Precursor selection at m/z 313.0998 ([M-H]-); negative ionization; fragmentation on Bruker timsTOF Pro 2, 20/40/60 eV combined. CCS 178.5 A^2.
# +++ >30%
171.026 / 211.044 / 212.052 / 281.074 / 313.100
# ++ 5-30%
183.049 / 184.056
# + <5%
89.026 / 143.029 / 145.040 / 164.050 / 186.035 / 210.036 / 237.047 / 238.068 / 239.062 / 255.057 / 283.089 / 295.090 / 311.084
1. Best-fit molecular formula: C17H15FN2O3
2. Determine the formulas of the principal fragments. 281.074 C16H10FN2O2-, 212.052 C13H7FNO-, 211.044 C13H6FNO-, 184.056 C12H7FN-, 183.049 C12H6FN-
3. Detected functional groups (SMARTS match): amide; alcohol; benzene ring; aryl fluoride
4. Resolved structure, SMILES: CC(CO)NC(=O)c1ccc2noc(-c3ccc(F)cc3)c2c1
